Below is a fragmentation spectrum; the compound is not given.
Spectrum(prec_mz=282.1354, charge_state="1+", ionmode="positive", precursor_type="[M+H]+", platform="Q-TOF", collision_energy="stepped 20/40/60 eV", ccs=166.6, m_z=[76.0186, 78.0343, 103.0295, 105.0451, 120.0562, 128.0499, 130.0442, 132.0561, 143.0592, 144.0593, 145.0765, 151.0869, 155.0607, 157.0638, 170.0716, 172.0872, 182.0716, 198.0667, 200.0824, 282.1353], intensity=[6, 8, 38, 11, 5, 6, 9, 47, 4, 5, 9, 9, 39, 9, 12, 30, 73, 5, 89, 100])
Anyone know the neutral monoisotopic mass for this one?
281.1277
Formula:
C15H15N5O
What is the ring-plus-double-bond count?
11
Groups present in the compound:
aniline nitrogen, nitrile, pyridine, pyrrolidine
Assigned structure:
N#Cc1cccnc1N1CCC(c2nc(C3CC3)no2)C1
